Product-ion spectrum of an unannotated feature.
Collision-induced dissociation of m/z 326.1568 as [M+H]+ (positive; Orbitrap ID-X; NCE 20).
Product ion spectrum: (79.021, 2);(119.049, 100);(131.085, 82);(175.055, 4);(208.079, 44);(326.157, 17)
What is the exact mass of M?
325.1500
Report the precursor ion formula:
C20H24NOS+
Major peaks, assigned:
208.079 C11H14NOS+; 131.085 C10H11+; 119.049 C8H7O+
Which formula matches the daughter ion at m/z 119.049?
C8H7O+
Lost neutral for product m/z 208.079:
C9H10
What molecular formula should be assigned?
C20H23NOS
Degree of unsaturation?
10
Functional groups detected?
amide, thioether, benzene ring
Give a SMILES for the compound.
Cc1ccccc1C(=O)N1CCSC(c2ccccc2C)CC1
